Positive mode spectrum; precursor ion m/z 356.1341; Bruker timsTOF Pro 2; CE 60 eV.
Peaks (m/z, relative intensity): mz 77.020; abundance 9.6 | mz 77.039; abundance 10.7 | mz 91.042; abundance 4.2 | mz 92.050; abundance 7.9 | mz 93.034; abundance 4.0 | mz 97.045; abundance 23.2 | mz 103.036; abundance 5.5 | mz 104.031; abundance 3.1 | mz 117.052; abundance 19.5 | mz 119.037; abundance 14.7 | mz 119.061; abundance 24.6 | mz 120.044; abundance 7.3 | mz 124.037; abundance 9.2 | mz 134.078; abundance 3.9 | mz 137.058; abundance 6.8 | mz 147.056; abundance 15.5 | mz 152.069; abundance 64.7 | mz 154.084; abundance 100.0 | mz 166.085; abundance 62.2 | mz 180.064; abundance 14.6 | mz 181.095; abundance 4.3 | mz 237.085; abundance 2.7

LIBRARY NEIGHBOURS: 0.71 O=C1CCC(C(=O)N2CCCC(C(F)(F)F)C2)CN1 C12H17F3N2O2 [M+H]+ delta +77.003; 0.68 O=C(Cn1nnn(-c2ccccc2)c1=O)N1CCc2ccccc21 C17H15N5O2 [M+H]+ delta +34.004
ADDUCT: [M+H]+
CANDIDATE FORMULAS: C7H18ClF4N9O (+2.6 ppm), C15H16F3N5O2 (+3.4 ppm), C20H16F3N3 (-7.9 ppm), C8H21F4N7S2 (+9.1 ppm); 73 CHNOPSFCl formulas within 10 ppm
FORMULA: C15H16F3N5O2
PRECURSOR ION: C15H17F3N5O2+
FRAGMENTS: 166.085 C7H11F3N+, 154.084 C6H11F3N+, 152.069 C6H9F3N+
NAME: 1-{2-oxo-2-[3-(trifluoromethyl)piperidin-1-yl]ethyl}-4-phenyl-4,5-dihydro-1H-1,2,3,4-tetrazol-5-one
SMILES: O=C(Cn1nnn(-c2ccccc2)c1=O)N1CCCC(C(F)(F)F)C1
